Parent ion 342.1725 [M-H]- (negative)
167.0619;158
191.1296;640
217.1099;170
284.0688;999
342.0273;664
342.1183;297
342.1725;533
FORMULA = C18H22FN5O
FRAGMENTS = 217.1099 C11H13N4O-; 191.1296 C10H15N4-
INSTRUMENT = Orbitrap ID-X
COLLISION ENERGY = 20% (normalized)
